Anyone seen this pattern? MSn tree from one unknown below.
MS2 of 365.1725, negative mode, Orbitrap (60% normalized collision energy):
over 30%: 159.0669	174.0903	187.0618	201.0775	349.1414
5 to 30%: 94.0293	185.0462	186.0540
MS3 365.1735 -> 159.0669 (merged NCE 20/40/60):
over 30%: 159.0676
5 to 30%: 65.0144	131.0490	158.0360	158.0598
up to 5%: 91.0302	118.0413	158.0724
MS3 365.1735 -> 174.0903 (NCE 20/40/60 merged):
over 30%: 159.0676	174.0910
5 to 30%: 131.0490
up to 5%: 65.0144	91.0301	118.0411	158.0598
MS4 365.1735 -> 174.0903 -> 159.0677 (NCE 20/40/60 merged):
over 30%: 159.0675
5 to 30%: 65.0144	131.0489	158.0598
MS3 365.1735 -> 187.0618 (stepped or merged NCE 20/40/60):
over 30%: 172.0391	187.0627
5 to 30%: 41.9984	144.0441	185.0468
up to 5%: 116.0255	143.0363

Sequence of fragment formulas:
C19H21N6O2- -(C11H14N2O2)-> C8H7N4-
C19H21N6O2- -(C10H11N2O2)-> C9H10N4- -(CH3)-> C8H7N4-
C19H21N6O2- -(C10H14N2O)-> C9H7N4O-
How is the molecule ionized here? [M-H]-. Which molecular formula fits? C19H22N6O2. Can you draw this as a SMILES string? CN(C)c1nc2ccc(NC(=O)c3cncc(N4CCOCC4)c3)cc2[nH]1.
